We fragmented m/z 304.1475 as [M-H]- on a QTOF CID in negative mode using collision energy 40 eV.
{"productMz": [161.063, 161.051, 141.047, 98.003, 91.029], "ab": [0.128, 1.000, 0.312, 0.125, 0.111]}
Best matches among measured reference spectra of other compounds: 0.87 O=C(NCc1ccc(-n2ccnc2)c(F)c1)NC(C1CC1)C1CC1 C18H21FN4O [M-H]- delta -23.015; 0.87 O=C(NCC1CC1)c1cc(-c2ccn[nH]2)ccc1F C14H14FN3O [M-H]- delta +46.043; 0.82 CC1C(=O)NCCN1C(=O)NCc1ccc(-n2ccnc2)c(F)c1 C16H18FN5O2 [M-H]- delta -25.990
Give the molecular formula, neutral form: C16H20FN3O2
Molecular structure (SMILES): c1cc(-n2ccnc2)c(F)cc1CNC(=O)C(CC)OCC
